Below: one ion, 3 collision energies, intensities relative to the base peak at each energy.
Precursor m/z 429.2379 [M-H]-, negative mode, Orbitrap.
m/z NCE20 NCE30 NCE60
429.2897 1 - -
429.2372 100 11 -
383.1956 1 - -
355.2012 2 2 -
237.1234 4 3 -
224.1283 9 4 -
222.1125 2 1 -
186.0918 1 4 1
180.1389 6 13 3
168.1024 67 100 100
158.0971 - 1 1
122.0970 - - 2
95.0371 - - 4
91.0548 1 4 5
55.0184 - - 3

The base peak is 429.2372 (C24H33N2O5-) when the collision energy is low and 168.1024 (C9H14NO2-) when it is high.
FRAGMENTS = 180.1389 C11H18NO-; 168.1024 C9H14NO2-
FORMULA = C24H34N2O5
SMILES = CCOC(=O)C(CCc1ccccc1)NC(C)C(=O)N1C(C(=O)O)CC2CCCCC21
NAME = trandolapril
